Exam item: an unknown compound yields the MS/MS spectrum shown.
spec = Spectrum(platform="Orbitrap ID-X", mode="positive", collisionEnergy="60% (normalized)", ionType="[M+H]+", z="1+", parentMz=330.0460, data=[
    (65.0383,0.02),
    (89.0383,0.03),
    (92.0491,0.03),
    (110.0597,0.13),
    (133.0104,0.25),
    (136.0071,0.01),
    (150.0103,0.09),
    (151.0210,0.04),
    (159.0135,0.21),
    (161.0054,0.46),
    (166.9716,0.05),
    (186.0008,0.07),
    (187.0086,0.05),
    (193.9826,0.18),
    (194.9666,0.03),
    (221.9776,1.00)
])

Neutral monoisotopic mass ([M+H]+): 330.0460 - 1.0073 = 329.0387 Da
Entry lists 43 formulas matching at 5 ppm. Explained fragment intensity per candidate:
C15H12N3O2PS -0.2 ppm, 100%
C16H12ClN3OS -0.7 ppm, 100%
C11H9F2N5O3S -2.1 ppm, 100%
C12H13FN3O3PS -3.7 ppm, 100%
C13H13ClFN3O2S -4.2 ppm, 100%
Equally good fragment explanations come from C16H12ClN3OS and C15H12N3O2PS. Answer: C16H12ClN3OS, with -0.7 ppm error and RDBE 12.
Can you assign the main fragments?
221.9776 C10H5ClNOS+, loss of C6H8N2
193.9826 C9H5ClNS+, loss of C7H8N2O
186.0008 C10H4NOS+, loss of C6H9ClN2
159.0135 C9H5NS+, loss of C7H8ClN2O
92.0491 C6H6N+, loss of C10H7ClN2OS
Fragment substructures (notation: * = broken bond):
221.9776 *C(=O)c1sc(Cl)nc1-c1ccccc1
193.9826 *c1sc(Cl)nc1-c1ccccc1
186.0008 *C(=O)c1sc(*)nc1-c1ccccc1
159.0135 *c1nc(-c2ccccc2)c(*)s1
Correct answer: O=C(NCc1ccccn1)c1sc(Cl)nc1-c1ccccc1 with formula C16H12ClN3OS
